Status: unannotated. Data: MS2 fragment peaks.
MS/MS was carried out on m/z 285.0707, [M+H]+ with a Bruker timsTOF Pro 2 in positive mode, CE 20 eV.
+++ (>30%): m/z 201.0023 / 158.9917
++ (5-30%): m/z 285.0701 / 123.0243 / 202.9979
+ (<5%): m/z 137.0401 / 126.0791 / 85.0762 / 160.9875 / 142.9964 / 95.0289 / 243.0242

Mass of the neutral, [M+H]+ basis: 285.0707 - 1.0073 = 284.0634 Da
47 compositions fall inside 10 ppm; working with C12H13FN2O3S (+1.2 ppm; RDBE 7).
With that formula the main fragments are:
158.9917 C6H4FO2S+, loss of C6H10N2O
126.0791 C6H10N2O+, loss of C6H4FO2S
85.0762 C4H9N2+, loss of C8H5FO3S
Explained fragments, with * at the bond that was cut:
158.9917 *S(=O)(=O)c1ccccc1F
126.0791 *Cc1nc(C(C)C)no1
Answer: C12H13FN2O3S, CC(C)c1noc(CS(=O)(=O)c2ccccc2F)n1
